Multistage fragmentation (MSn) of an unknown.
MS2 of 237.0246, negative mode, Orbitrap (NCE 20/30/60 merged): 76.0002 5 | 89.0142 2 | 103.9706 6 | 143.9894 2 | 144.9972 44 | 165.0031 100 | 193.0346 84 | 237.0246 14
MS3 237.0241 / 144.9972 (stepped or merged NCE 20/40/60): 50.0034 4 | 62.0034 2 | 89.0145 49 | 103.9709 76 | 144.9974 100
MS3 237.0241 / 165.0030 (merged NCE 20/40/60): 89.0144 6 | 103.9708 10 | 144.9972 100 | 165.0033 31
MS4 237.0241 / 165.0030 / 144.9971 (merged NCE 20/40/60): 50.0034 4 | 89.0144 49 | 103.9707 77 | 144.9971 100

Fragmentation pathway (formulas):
C8H8ClF2N2O2-, minus C3H5FO2 gives C5H3ClFN2-
C8H8ClF2N2O2-, minus C3H4O2 gives C5H4ClF2N2-, minus FH gives C5H3ClFN2-
Q: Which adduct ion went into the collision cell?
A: [M-H]-
Q: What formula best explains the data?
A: C8H9ClF2N2O2
Q: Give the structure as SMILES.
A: Cc1c(Cl)c(C(F)F)nn1C(C)C(=O)O
